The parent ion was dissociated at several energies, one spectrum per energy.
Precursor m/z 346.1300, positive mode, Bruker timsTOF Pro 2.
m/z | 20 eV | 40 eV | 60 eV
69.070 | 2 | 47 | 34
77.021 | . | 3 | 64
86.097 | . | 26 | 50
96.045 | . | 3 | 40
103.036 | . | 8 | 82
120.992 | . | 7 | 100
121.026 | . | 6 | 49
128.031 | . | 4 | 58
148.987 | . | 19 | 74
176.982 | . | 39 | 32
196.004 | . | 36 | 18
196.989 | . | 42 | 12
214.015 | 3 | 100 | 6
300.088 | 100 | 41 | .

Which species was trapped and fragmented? [M+H]+. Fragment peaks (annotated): 300.088 C11H17F3NO3S+; 214.015 C6H7F3NO2S+; 196.989 C6H4F3O2S+; 176.982 C6H3F2O2S+; 121.026 C5H4F3+; 103.036 C5H5F2+; 96.045 C5H6NO+; 86.097 C5H12N+. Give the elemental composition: C13H22F3NO4S. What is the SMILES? CCOCC(NC(=O)C1CS(=O)(=O)CC1C(F)(F)F)C(C)C.
